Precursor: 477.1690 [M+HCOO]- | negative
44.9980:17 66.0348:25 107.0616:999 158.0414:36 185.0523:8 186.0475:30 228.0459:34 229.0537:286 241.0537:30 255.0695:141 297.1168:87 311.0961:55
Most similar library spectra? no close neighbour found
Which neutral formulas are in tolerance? C23H21FN6O2 (-0.5 ppm), C19H38Cl2O2S2 (+4.1 ppm), C16H26F2N8S2 (+4.2 ppm); 93 CHNOPSFCl formulas within 5 ppm
Provide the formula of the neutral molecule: C23H21FN6O2
For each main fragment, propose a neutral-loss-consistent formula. 311.0961 C16H12FN4O2-; 297.1168 C16H14FN4O-; 255.0695 C13H8FN4O-; 241.0537 C12H6FN4O-; 229.0537 C11H6FN4O-; 186.0475 C10H5FN3-; 107.0616 C6H7N2-
Calc. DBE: 16
Which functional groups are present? amide, benzene ring, pyridine, piperidine, pyrimidine, aryl fluoride
Candidate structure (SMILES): Cc1cccc(NC(=O)C2CCCN(c3ncnc4onc(-c5ccc(F)cc5)c34)C2)n1
Compound: 1-[3-(4-fluorophenyl)-[1,2]oxazolo[5,4-d]pyrimidin-4-yl]-N-(6-methylpyridin-2-yl)piperidine-3-carboxamide
Instrument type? Orbitrap ID-X
CE: NCE 60
